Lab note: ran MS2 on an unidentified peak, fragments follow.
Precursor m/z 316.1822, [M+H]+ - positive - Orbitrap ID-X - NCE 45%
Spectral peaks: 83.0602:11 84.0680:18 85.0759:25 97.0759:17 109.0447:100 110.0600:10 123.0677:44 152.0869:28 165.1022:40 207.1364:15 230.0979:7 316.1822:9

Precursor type [M+H]+; M(neutral) = 316.1822 - 1.0073 = 315.1749 Da.
Formula: C18H22FN3O, +0.7 ppm, RDBE 9 (one of 10 candidates at 5 ppm).
Breaking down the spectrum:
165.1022 C9H13N2O+, loss of C9H10FN
152.0869 C9H11FN+, loss of C9H12N2O
123.0677 C7H9NO+, loss of C11H14FN2
109.0447 C7H6F+, loss of C11H17N3O; fluorobenzyl
97.0759 C5H9N2+, loss of C13H14FNO
85.0759 C4H9N2+, loss of C14H14FNO
84.0680 C4H8N2+, loss of C14H15FNO
Bond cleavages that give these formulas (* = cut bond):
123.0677 *Cc1ccn(C)c(=O)c1
109.0447 *Cc1cccc(F)c1
85.0759 *N1CCN(*)CC1
84.0680 *N1CCN(*)CC1
Spectrum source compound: O=c1cc(CN2CCN(Cc3cccc(F)c3)CC2)ccn1C, C18H22FN3O.
